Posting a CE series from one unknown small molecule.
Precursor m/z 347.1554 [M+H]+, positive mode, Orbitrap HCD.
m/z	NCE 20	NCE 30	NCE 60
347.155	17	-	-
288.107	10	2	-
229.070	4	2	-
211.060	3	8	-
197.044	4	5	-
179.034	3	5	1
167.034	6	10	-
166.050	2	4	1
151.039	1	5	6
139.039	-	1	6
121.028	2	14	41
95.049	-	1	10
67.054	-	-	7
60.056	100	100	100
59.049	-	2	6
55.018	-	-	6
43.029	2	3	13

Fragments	288.107 C12H18NO7+, 121.028 C7H5O2+, 60.056 CH6N3+, 43.029 CH3N2+
Formula	C13H22N4O7
Smiles	C1(C(=O)O)=CC(N=C(N)N)C(NC(C)=O)C(C(OC)C(O)CO)O1
Name	Laninamivir
